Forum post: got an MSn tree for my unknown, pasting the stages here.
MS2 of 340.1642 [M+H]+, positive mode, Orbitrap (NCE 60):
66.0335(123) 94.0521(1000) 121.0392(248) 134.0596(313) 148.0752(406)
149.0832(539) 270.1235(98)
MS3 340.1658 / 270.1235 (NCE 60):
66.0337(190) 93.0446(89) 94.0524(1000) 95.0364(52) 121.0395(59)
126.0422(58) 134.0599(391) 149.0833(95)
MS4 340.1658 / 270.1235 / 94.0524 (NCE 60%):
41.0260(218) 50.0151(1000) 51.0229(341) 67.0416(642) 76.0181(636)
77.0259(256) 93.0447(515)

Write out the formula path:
C19H22N3O3+, minus C4H6O gives C15H16N3O2+, minus C10H10NO2 gives C5H6N2+
Question: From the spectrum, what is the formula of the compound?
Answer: C19H21N3O3
Question: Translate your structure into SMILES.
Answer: COc1ccc2c(c1)CCN2C(=O)c1ccnc(NC(=O)C(C)C)c1
